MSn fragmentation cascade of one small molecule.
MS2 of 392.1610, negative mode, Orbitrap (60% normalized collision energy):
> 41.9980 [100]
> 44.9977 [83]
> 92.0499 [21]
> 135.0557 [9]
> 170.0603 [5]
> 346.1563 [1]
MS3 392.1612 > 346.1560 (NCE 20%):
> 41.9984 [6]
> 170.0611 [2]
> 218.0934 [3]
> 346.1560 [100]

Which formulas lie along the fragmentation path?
C22H22N3O4- -(CH2O2)-> C21H20N3O2-
1. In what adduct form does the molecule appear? [M+HCOO]-
2. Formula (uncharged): C21H21N3O2
3. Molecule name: 6-methyl-N-{3-[(naphthalen-1-ylcarbonyl)amino]propyl}pyridine-3-carboxamide
4. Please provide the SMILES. Cc1ccc(C(=O)NCCCNC(=O)c2cccc3ccccc23)cn1
